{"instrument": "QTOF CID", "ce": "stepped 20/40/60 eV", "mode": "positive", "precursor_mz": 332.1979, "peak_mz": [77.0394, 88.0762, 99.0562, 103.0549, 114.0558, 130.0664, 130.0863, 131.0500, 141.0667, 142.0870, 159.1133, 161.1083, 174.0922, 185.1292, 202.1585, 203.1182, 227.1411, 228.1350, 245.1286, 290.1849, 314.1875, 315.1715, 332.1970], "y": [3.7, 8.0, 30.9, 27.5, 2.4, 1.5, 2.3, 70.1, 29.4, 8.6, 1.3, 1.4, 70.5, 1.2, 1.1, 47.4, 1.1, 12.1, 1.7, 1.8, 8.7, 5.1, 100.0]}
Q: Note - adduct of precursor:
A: [M+H]+
Q: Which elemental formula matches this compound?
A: C18H25N3O3
Q: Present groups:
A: amide; lactam; tertiary amine; benzene ring; morpholine
Q: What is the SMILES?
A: O=C1CC(c2ccccc2)N(CCC(=O)N2CCOCC2)CCN1
